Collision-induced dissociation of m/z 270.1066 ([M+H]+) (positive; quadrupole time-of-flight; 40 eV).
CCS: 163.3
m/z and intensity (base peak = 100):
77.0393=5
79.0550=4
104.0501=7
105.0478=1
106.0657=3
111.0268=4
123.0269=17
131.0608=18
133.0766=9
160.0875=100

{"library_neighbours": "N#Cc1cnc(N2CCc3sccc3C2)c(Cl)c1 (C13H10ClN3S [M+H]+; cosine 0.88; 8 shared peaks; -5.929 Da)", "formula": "C15H15N3S", "fragments": "160.0875 C9H10N3+; 133.0766 C8H9N2+; 131.0608 C8H7N2+; 123.0269 C7H7S+; 111.0268 C6H7S+; 104.0501 C7H6N+", "rdbe": "10", "groups": "nitrile; pyridine; thiophene", "smiles": "Cc1cc(C)c(C#N)c(N2CCc3sccc3C2)n1", "name": "4,6-dimethyl-2-{4H,5H,6H,7H-thieno[3,2-c]pyridin-5-yl}pyridine-3-carbonitrile"}
